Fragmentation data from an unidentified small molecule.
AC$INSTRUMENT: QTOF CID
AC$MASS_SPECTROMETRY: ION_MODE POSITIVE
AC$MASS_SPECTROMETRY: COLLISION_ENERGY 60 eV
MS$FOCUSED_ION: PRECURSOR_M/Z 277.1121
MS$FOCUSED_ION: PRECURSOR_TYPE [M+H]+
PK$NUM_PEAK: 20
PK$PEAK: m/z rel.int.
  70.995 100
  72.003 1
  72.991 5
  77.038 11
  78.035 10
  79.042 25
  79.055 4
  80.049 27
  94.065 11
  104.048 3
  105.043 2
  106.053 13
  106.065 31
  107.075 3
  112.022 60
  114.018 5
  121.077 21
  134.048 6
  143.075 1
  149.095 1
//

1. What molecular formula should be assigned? C13H16N4OS
2. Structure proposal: Cc1nc(CNC(=O)NC(C)c2ccncc2)cs1
